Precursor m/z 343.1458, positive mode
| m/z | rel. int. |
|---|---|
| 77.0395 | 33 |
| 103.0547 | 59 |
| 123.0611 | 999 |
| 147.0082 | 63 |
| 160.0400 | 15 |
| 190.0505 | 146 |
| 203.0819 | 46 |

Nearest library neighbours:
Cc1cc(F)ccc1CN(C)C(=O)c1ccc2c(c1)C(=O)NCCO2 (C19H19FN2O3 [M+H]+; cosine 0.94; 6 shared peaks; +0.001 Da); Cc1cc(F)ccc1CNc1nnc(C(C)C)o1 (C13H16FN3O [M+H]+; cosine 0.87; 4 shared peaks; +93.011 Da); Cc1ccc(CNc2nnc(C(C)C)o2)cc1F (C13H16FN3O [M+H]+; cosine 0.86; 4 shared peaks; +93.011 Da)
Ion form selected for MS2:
[M+H]+
Formulas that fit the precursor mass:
C19H19FN2O3 (+1.6 ppm), C11H26N4O4S2 (-3.0 ppm), C13H20FN6O2P (+4.6 ppm), C22H18N2O2 (+5.0 ppm), C9H23ClN8O2S (+9.4 ppm); 65 CHNOPSFCl formulas within 10 ppm
Chemical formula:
C19H19FN2O3
Label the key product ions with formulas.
190.0505 C10H8NO3+; 147.0082 C8H3O3+; 123.0611 C8H8F+
Annotation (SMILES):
Cc1ccc(F)c(CN(C)C(=O)c2ccc3c(c2)C(=O)NCCO3)c1
Which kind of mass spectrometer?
Bruker timsTOF Pro 2
Energy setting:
40 eV
Collision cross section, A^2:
181.8
